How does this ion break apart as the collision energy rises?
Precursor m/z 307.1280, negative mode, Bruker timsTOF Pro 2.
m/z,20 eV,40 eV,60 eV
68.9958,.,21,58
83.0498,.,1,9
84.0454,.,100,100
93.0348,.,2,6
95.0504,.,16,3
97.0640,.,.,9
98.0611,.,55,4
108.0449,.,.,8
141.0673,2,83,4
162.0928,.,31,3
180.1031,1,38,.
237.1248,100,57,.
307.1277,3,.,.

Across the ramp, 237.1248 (C12H17N2O3-) is the base peak at the low end and 84.0454 (C4H6NO-) at the high end.
adduct	[M-H]-
formula	C13H19F3N2O3
smiles	CNC(=O)C1(C(=O)N2CCCC(O)(C(F)(F)F)CC2)CC1
name	1-[4-hydroxy-4-(trifluoromethyl)azepane-1-carbonyl]-N-methylcyclopropane-1-carboxamide
